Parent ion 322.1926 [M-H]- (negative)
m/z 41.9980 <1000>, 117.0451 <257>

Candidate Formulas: C20H25N3O (+0.4 ppm), C10H23F2N9O (+1.6 ppm), C12H29N5O3S (+2.4 ppm), C17H26FN3O2 (-3.2 ppm), C18H30NO2P (-4.8 ppm); 7 CHNOPSFCl formulas within 5 ppm
Formula: C20H25N3O
Precursor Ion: C20H24N3O-
Fragments: 41.9980 CNO-
Diagnostic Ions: 41.9980 = cyanate
Smiles: O=C(Cc1c[nH]c2ccccc12)N1CC(N2CC3CCCC3C2)C1
Instrument: Orbitrap ID-X
Collision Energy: NCE 60
